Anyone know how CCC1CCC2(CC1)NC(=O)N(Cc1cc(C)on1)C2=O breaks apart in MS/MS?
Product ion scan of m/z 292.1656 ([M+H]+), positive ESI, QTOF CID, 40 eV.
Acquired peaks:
mass	RA	Annotation
93.071	16	C7H9+
96.045	14	C5H6NO+
109.102	100	C8H13+
124.113	14	C8H14N+
126.128	59	C8H16N+
138.129	76	C9H16N+
152.108	26	C9H14NO+
181.134	77	C10H17N2O+
